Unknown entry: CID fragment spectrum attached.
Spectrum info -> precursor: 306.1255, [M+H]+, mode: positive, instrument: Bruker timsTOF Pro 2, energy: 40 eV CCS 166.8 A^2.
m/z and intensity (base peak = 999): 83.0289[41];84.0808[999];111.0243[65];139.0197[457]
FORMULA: C15H16FN3O3
NAME: 4-fluoro-2-[2-(3-methyl-1,2,4-oxadiazol-5-yl)piperidine-1-carbonyl]phenol
SMILES: Cc1noc(C2CCCCN2C(=O)c2cc(F)ccc2O)n1
